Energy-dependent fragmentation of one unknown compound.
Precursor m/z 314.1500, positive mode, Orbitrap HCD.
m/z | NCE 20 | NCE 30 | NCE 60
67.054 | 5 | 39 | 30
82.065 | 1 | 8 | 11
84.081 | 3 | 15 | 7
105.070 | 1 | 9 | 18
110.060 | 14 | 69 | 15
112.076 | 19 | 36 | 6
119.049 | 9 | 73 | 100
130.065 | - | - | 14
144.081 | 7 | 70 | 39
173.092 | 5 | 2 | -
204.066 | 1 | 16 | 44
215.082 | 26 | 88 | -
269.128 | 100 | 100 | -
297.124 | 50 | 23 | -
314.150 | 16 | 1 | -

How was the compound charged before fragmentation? [M+H]+
Fragment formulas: 297.124 C17H17N2O3+, 269.128 C16H17N2O2+, 215.082 C12H11N2O2+, 144.081 C10H10N+, 130.065 C9H8N+, 112.076 C6H10NO+, 110.060 C6H8NO+, 84.081 C5H10N+
Assigned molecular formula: C17H19N3O3
Proposed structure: Cc1ccc(-c2cc(C(=O)N3CCC(C(N)=O)CC3)no2)cc1
